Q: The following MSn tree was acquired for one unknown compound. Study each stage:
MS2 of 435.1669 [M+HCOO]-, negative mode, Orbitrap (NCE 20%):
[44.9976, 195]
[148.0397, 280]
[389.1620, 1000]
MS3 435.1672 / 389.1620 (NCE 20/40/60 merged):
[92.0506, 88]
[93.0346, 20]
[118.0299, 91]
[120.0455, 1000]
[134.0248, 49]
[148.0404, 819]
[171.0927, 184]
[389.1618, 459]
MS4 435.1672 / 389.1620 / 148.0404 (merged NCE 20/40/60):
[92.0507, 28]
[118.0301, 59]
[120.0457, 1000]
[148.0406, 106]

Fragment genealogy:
C23H23N4O5-, minus CH2O2 gives C22H21N4O3-, minus C14H15N3O gives C8H6NO2-
1. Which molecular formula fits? C22H22N4O3
2. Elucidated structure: Cc1nn(CCNC(=O)Cn2c(=O)oc3ccccc32)c(C)c1-c1ccccc1
